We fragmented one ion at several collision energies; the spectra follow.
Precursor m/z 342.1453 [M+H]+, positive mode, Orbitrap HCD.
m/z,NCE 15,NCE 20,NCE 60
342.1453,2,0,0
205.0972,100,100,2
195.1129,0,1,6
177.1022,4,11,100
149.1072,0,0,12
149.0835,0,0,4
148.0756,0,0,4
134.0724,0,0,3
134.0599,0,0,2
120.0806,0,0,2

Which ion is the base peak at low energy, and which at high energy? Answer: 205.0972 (C11H13N2O2+) and 177.1022 (C10H13N2O+), respectively.
Q: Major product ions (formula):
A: 205.0972 C11H13N2O2+; 177.1022 C10H13N2O+; 149.1072 C9H13N2+
Q: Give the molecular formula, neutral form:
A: C18H19N3O4
Q: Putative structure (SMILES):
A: CC1CCc2nn(CC(=O)Nc3ccc4c(c3)OCO4)c(=O)cc2C1
